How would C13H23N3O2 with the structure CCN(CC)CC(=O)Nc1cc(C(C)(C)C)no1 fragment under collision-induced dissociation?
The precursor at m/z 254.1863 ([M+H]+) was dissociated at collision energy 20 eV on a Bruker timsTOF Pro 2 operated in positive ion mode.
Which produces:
     mass      Int. Annotation
   86.097       100   C5H12N+
  113.108         4  C6H13N2+
  114.091        11  C6H12NO+
  131.119        20 C6H15N2O+
  132.102         4
  157.098        20
  198.125        26 C9H16N3O2+
  254.187        18 C13H24N3O2+
CCS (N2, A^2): 167.5
